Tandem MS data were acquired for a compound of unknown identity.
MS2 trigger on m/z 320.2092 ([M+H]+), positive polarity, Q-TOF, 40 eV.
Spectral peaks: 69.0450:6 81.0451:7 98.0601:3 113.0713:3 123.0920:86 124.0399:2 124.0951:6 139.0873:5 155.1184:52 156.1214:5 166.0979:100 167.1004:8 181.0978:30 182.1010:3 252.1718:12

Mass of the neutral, [M+H]+ basis: 320.2092 - 1.0073 = 319.2019 Da
formula_candidates=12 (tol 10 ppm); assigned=C16H25N5O2; error=+3.4 ppm; rdbe=7
Top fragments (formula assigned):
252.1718 C13H22N3O2+, loss of C3H4N2
181.0978 C9H13N2O2+, loss of C7H13N3
166.0979 C8H12N3O+, loss of C8H14N2O
155.1184 C8H15N2O+, loss of C8H11N3O
123.0920 C7H11N2+, loss of C9H15N3O2
81.0451 C4H5N2+, loss of C12H21N3O2
69.0450 C3H5N2+, loss of C13H21N3O2
Observed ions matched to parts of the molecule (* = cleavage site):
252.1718 *CC(C)CNC(=O)N1CCC2(CC1)CNC(=O)C2
181.0978 *C(=O)N1CCC2(CC1)CNC(=O)C2
166.0979 *C(=O)NCC(C)Cn1cccn1
155.1184 *N1CCC2(CC1)CNC(=O)C2
The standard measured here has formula C16H25N5O2 and structure O=C1CC2(CCN(C(=O)NCC(C)Cn3cccn3)CC2)CN1.
